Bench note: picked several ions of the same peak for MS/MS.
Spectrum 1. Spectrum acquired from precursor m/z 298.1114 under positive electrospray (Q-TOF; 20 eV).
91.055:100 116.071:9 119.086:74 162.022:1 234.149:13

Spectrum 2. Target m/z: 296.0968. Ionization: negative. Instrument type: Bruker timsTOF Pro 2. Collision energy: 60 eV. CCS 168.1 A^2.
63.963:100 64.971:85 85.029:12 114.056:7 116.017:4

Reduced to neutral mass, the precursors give 297.1041 from 298.1114 as [M+H]+, 297.1041 from 296.0968 as [M-H]-.
formula: C14H19NO4S
fragments: from the [M-H]- precursor, 116.017 C4H6NOS-, 114.056 C5H8NO2-, 85.029 C4H5O2-, 64.971 HO2S-, 63.963 O2S-
smiles: c1ccccc1C(C)CS(=O)(=O)N1CC(C)(C(=O)O)C1
